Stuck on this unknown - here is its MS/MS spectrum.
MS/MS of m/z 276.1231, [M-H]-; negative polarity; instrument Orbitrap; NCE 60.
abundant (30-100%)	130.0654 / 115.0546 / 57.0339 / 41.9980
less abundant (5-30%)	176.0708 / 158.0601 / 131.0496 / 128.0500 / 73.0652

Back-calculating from [M-H]-, 276.1231 + 1.0073 yields a neutral mass of 277.1304 Da.
Within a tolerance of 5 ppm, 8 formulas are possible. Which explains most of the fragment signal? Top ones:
C8H16FN7O3 +1.8 ppm, 100%
C6H18F3N7S +2.6 ppm, 55%
C15H19NO4 -3.7 ppm, 100%
Equal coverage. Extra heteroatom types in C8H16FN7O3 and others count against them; C15H19NO4 stands (-3.7 ppm, RDBE 7).
Annotated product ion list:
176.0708 C10H10NO2-, loss of C5H8O2 (Boc group as isobutene + CO2)
158.0601 C10H8NO-, loss of C5H10O3
130.0654 C9H8N-, loss of C6H10O4
115.0546 C9H7-, loss of C6H11NO4
73.0652 C4H9O-, loss of C11H9NO3
57.0339 C3H5O-, loss of C12H13NO3
41.9980 CNO-, loss of C14H18O3; cyanate
Product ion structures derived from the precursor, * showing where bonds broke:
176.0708 *N1Cc2ccccc2CC1C(=O)O
130.0654 *C1Cc2ccccc2CN1*
73.0652 *OC(C)(C)C
Our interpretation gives Boc-D-Tic-OH (C15H19NO4): CC(C)(C)OC(=O)N1Cc2ccccc2CC1C(=O)O
